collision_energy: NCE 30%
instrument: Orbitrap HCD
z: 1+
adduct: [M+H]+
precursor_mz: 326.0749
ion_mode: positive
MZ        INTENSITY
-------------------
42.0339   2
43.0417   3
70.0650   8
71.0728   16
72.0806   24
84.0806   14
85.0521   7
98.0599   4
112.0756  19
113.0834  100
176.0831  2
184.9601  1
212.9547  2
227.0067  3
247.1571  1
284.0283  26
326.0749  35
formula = C15H20BrNO2
smiles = C(=O)(COc1ccc(C(C)C)cc1Br)N1CCCC1
